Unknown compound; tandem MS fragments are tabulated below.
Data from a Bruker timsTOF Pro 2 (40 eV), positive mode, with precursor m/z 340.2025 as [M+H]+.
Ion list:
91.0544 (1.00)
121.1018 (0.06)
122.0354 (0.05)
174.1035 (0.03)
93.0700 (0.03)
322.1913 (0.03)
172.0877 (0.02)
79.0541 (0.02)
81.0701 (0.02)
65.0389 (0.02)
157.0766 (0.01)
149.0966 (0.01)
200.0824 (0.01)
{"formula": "C20H25N3O2", "groups": "amide; alcohol; benzene ring; pyrazole", "smiles": "O=C(Nc1cnn(Cc2ccccc2)c1)C1CC2CC(O)CC(C2)C1"}
